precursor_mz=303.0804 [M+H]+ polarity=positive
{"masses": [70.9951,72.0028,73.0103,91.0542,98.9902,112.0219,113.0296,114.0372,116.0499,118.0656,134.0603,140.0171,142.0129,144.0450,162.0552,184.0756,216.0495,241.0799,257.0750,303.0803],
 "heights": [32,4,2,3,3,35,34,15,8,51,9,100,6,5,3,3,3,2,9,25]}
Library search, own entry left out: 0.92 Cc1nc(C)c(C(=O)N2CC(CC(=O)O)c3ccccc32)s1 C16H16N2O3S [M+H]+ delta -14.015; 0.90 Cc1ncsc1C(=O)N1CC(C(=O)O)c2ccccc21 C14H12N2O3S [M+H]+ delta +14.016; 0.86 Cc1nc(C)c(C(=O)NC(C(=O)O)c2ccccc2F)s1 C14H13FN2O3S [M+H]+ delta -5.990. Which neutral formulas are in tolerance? C10H17F2O6P (+0.1 ppm), C15H14N2O3S (+2.0 ppm), C12H18ClF3OS (+4.1 ppm), C12H12F2N2O5 (+5.6 ppm); 59 CHNOPSFCl formulas within 10 ppm. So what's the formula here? C15H14N2O3S. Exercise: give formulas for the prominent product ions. 140.0171 C6H6NOS+; 118.0656 C8H8N+; 112.0219 C5H6NS+. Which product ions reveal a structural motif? 91.0542 = benzyl/tropylium. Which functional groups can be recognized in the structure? carboxylic acid; amide; benzene ring; thiazole. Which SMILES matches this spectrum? Cc1nc(C)c(C(=O)N2CC(C(=O)O)c3ccccc32)s1. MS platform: Bruker timsTOF Pro 2. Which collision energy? 40 eV. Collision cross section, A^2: 167.7.
